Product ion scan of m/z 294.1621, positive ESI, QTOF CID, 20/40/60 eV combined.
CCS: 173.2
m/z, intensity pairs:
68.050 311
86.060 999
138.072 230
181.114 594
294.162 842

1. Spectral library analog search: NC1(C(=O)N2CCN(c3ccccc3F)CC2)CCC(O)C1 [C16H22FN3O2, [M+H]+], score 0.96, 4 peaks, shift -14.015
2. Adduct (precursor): [M+H]+
3. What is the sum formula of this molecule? C15H20FN3O2
4. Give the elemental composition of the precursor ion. C15H21FN3O2+
5. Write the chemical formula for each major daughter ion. 181.114 C10H14FN2+; 138.072 C8H9FN+; 86.060 C4H8NO+; 68.050 C4H6N+
6. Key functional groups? amide; alcohol; secondary amine; aniline nitrogen; benzene ring; piperazine; pyrrolidine
7. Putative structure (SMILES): O=C(C1CC(O)CN1)N1CCN(c2ccccc2F)CC1
